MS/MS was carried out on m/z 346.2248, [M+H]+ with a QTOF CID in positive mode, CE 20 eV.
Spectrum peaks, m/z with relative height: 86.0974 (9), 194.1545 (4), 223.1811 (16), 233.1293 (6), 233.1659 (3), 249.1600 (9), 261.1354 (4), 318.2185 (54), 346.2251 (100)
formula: C18H27N5O2
smiles: CCn1nncc1C(=O)N1CCC2(CC1)CC2C(=O)N1CCCCC1
